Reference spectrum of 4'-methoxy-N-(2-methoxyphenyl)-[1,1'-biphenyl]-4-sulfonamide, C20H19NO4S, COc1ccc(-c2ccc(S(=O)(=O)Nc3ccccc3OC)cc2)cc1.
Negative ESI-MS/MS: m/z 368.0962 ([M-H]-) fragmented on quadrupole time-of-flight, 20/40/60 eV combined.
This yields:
[368.097,100%] = C20H18NO4S-|[353.073,13%] = C19H15NO4S-|[289.112,21%]|[288.103,6%]|[274.087,26%]|[273.080,11%]|[247.044,26%] = C13H11O3S-|[194.062,7%]|[184.053,6%]|[183.081,22%] = C13H11O-|[168.058,24%] = C12H8O-
